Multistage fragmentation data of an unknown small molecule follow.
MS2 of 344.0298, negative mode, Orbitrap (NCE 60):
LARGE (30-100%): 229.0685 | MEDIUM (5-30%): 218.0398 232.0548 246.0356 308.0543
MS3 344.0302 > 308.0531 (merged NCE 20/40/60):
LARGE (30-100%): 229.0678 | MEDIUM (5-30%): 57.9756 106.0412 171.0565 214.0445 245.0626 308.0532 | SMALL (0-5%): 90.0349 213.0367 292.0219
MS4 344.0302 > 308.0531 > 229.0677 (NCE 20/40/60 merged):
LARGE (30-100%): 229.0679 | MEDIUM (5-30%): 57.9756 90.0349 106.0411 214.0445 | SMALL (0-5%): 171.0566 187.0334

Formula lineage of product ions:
C13H15ClN3O2S2- -(ClH)-> C13H14N3O2S2- -(CH3O2S)-> C12H11N3S-
1. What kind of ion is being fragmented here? [M+Cl]-
2. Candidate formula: C13H15N3O2S2
3. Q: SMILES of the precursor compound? CSc1ncc(C)c(Nc2ccc(S(C)(=O)=O)cc2)n1
